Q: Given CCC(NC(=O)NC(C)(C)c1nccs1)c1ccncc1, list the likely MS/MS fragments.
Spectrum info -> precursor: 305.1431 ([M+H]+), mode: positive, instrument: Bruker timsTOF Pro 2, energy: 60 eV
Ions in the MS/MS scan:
m/z: 126.0376; intensity: 100 / m/z: 98.0062; intensity: 20 / m/z: 86.0062; intensity: 18 / m/z: 79.0419; intensity: 17 / m/z: 106.0531; intensity: 11 / m/z: 134.0478; intensity: 8 / m/z: 135.0923; intensity: 7 / m/z: 80.0497; intensity: 6 / m/z: 107.0608; intensity: 5 / m/z: 108.0683; intensity: 5 / m/z: 92.0503; intensity: 5 / m/z: 93.0581; intensity: 4 / m/z: 118.0657; intensity: 4 / m/z: 120.0813; intensity: 4 / m/z: 108.0815; intensity: 3 / m/z: 121.0762; intensity: 2 / m/z: 163.0868; intensity: 2
Ion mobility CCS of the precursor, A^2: 169.5
